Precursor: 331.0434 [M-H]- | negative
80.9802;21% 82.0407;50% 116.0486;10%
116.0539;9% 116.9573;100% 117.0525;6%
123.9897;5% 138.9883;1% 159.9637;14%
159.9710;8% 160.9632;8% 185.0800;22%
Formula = C15H13ClN4OS
Groups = amide, benzene ring, thiophene, aryl chloride
Smiles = c1ccc(C(NC(=O)c2ccc(Cl)s2)c2n[nH]c(C)n2)cc1
Instrument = Bruker timsTOF Pro 2
Collision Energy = 40 eV
Ccs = 179.7
